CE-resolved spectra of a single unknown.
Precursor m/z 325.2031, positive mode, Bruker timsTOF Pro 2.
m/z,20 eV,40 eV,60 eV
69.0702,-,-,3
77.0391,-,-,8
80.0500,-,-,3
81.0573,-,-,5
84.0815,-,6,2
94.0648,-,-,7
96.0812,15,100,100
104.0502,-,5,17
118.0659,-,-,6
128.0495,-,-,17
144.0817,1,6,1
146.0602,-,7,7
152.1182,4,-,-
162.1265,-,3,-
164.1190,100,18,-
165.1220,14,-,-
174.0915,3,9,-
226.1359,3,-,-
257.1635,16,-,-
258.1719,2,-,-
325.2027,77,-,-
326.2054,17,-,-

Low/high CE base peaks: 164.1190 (C9H14N3+) / 96.0812 (C6H10N+).
Adduct	[M+H]+
Fragments	257.1635 C16H21N2O+, 164.1190 C9H14N3+, 128.0495 C9H6N+, 104.0502 C7H6N+, 96.0812 C6H10N+
Formula	C19H24N4O
Smiles	c1ccc2c(c1)CCN2C(=O)CCN1CCCC1Cn1cccn1
